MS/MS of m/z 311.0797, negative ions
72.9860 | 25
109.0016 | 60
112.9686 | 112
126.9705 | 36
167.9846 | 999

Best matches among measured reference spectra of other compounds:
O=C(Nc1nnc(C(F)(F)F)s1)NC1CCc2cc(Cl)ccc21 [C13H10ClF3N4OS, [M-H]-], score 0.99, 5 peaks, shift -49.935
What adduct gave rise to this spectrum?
[M-H]-
Deduce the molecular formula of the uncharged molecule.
C10H15F3N4O2S
Major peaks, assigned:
167.9846 C3HF3N3S-
Neutral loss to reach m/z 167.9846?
C7H13NO2
Structural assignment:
CC(C)(O)C(C)(C)NC(=O)Nc1nnc(C(F)(F)F)s1
Instrument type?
Bruker timsTOF Pro 2
Which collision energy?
40 eV
Collision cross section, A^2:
165.7
